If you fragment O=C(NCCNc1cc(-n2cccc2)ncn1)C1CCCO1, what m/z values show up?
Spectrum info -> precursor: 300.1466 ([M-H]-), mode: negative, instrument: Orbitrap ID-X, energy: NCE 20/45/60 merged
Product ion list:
strong (>30%): 159.067 [C8H7N4-] 300.146 [C15H18N5O2-]
medium (5-30%): 65.014 [C3HN2-] 84.045 [C4H6NO-] 114.055 [C5H8NO2-] 202.109 [C10H12N5-]
weak (<5%): 41.998 [CNO-] 68.025 92.025 [C4H2N3-]
